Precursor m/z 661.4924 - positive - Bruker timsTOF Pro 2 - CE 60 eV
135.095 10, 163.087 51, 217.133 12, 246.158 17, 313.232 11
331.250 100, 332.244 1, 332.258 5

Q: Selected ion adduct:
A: [2M+H]+
Q: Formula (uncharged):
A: C19H30N4O
Q: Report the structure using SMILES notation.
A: c12c(CC(=O)N3CCC(N4CCCCC4)CC3)cnn1CCCC2
Q: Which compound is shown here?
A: 1-{[1,4'-bipiperidin]-1'-yl}-2-{4H,5H,6H,7H-pyrazolo[1,5-a]pyridin-3-yl}ethan-1-one
